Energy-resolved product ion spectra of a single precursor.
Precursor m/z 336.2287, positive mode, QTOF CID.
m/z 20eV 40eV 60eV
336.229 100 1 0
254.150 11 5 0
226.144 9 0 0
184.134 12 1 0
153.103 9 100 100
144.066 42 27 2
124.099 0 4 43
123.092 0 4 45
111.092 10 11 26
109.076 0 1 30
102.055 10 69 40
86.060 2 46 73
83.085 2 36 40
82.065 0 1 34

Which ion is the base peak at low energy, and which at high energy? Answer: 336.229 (C18H30N3O3+) and 153.103 (C8H13N2O+), respectively.
Ion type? [M+H]+
Give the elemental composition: C18H29N3O3
Deduced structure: Cc1nn(C)c(C)c1C1COCCN1C(=O)COC1CCCCC1
